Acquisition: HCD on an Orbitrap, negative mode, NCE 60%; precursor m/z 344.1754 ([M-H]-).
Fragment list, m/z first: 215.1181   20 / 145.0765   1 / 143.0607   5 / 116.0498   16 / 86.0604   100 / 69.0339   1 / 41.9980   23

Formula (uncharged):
C22H23N3O
Fragment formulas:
215.1181 C13H15N2O-; 143.0607 C9H7N2-; 116.0498 C8H6N-; 86.0604 C4H8NO-; 41.9980 CNO-
Structure, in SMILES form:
CCCC(=O)N(Cc1cccc2[nH]ccc12)Cc1cccc2[nH]ccc12
